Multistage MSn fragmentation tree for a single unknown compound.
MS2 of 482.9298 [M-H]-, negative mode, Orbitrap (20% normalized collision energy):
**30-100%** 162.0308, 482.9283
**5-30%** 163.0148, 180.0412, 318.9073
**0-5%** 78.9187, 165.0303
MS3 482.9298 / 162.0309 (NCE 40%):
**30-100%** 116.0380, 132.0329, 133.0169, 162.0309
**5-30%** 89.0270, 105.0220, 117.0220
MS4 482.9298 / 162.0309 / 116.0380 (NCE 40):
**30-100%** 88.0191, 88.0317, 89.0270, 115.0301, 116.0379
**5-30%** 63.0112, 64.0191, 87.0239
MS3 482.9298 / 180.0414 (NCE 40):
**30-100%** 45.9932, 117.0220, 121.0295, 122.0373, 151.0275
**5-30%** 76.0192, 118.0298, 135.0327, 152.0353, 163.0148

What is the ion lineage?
C16H13Br2N4O4-, minus C9H9Br2NO2 gives C7H4N3O2-, minus NO2 gives C7H4N2-
C16H13Br2N4O4-, minus C9H7Br2NO gives C7H6N3O3-
Question: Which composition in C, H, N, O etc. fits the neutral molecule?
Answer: C16H14Br2N4O4
Question: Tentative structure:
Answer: O=C(CNc1cc(Br)c(C)c(Br)c1)NN=Cc1cc([N+](=O)[O-])ccc1O
Question: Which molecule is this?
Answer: L67
